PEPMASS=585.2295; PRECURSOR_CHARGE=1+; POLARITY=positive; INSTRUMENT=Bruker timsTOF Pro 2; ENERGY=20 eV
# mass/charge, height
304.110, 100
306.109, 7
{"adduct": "[2M+Na]+", "formula": "C13H19N3O2S", "rdbe": "6"}
